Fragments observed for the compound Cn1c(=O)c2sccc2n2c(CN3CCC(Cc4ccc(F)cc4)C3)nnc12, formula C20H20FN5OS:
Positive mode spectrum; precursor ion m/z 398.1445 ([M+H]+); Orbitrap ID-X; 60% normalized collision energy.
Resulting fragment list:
82.0648, 13 [C5H8N+] | 83.0726, 28 [C5H9N+] | 109.0446, 25 [C7H6F+] | 129.0696, 5 [C10H9+] | 147.0604, 3 [C10H8F+] | 149.0760, 100 [C10H10F+] | 192.1184, 32 [C12H15FN+]
